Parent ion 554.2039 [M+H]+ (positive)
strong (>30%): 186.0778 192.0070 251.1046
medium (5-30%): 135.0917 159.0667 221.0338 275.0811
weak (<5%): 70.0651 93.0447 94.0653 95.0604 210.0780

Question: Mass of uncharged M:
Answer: 553.1962
Question: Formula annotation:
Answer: C26H23F4N9O
Question: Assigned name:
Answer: Itacitinib
Question: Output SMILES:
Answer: N#CCC1(n2cc(-c3ncnc4[nH]ccc34)cn2)CN(C2CCN(C(=O)c3ccnc(C(F)(F)F)c3F)CC2)C1
Question: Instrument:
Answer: Orbitrap ID-X
Question: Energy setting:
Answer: 60% (normalized)
